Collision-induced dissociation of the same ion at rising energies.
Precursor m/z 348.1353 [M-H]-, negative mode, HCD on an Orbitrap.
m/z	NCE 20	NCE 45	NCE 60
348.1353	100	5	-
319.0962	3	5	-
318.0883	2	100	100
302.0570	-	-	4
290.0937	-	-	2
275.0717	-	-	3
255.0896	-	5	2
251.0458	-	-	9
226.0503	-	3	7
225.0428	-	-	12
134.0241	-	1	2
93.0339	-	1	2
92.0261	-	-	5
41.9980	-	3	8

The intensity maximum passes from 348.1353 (C20H18N3O3-) at low energy to 318.0883 (C18H12N3O3-) at high energy.
1. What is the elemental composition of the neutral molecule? C20H19N3O3
2. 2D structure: CCOc1ccc(C(=O)Nc2ccc(Oc3ccc(C)nn3)cc2)cc1
